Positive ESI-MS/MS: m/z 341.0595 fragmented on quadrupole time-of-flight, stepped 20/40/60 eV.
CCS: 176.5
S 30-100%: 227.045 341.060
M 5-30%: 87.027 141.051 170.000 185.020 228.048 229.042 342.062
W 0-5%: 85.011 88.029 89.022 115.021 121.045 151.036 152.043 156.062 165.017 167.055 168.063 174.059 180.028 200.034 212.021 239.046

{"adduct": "[M+H]+", "precursor_ion": "C15H15F2N2OS2+", "formula": "C15H14F2N2OS2", "rdbe": "9", "smiles": "Cc1cc(-c2csc(NC(=O)C3CCSC3)n2)c(F)cc1F"}
